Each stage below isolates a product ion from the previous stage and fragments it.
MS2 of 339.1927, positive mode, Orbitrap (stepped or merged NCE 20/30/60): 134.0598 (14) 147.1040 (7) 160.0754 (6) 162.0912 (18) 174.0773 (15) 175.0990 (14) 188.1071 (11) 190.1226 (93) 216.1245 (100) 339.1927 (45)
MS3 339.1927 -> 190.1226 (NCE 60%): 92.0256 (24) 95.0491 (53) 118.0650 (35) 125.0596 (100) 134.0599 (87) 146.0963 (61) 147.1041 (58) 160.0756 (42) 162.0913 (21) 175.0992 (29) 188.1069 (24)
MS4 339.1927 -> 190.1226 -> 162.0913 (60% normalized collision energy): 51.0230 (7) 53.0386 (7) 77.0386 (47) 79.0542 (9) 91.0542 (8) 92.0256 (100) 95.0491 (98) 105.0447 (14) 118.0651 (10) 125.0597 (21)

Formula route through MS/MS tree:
C18H23N6O+ -(C6H7N5)-> C12H16NO+ -(C2H4)-> C10H12NO+
Adduct: [M+H]+
Formula: C18H22N6O
Smiles: COc1cccc(N2CCCC(Nc3ncnc4c3cnn4C)C2)c1
Name: 1-(3-methoxyphenyl)-N-{1-methyl-1H-pyrazolo[3,4-d]pyrimidin-4-yl}piperidin-3-amine
